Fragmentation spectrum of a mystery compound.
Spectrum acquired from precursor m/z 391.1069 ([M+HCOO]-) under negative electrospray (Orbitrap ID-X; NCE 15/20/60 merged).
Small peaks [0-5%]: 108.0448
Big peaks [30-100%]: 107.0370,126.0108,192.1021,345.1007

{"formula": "C18H19ClN2O3", "smiles": "O=C(Nc1ccc(Cl)cc1)Nc1cccc(OCC2CCCO2)c1"}
